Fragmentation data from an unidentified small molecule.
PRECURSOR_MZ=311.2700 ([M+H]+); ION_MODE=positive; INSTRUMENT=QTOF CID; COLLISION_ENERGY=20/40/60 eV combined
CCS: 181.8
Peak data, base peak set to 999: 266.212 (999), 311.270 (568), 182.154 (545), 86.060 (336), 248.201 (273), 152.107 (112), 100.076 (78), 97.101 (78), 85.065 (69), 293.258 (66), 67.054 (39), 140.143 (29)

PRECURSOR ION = C18H35N2O2+
NEUTRAL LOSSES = C2H7N (dimethylamine or ethylamine) to 266.212
FORMULA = C18H34N2O2
GROUPS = amide; alcohol; tertiary amine
SMILES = CN(C)CCN(CC1CCCCC1)C(=O)CC1(O)CCCC1
NAME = N-(cyclohexylmethyl)-N-[2-(dimethylamino)ethyl]-2-(1-hydroxycyclopentyl)acetamide
